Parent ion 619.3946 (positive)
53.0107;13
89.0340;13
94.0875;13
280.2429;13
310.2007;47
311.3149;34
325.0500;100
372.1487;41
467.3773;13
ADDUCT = [2M+H]+
FORMULA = C17H27NO4
INSTRUMENT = Bruker timsTOF Pro 2
COLLISION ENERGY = 60 eV
CCS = 246.2
